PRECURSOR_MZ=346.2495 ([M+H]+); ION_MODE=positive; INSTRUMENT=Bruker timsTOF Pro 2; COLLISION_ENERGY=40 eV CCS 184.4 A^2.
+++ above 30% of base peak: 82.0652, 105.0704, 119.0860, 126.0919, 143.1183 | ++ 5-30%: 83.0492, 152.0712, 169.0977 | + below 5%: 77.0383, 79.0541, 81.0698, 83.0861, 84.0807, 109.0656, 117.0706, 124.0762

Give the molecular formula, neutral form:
C20H31N3O2
Can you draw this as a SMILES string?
Cc1ccccc1C(NC(=O)N1CCC(CC(N)=O)CC1)C(C)(C)C
